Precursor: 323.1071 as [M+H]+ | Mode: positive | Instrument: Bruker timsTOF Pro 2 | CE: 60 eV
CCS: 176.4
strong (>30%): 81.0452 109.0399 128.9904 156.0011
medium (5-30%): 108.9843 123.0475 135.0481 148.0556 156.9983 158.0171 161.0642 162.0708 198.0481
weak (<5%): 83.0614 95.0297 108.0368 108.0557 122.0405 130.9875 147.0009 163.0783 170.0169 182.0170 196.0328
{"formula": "C15H16ClFN4O", "rdbe": "9", "smiles": "O=C(Cc1ncc[nH]1)NC1CCN(c2ccc(F)c(Cl)c2)C1", "name": "N-[1-(3-chloro-4-fluorophenyl)pyrrolidin-3-yl]-2-(1H-imidazol-2-yl)acetamide"}
